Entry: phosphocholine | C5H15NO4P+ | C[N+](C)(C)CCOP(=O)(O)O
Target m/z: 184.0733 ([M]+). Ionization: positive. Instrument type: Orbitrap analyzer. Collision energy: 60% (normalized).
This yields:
**above 30% of base peak** 45.0333 [C2H5O+]	71.0725 [C4H9N+]	86.0960 [C5H12N+]	98.9837 [H4O4P+]	124.9994 [C2H6O4P+]
**5-30%** 56.0492 [C3H6N+]	58.0648 [C3H8N+]	60.0805 [C3H10N+]
